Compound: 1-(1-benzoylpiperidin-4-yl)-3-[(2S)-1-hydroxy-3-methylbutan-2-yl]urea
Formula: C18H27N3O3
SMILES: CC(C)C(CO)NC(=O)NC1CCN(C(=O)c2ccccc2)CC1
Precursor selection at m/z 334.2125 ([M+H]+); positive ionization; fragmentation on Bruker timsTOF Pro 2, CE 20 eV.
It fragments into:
69.070 2 C5H9+
104.107 100 C5H14NO+
105.034 9 C7H5O+
188.108 24 C12H14NO+
205.134 79 C12H17N2O+
231.114 24 C13H15N2O2+
334.213 11 C18H28N3O3+
Ion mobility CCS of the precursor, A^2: 180.7
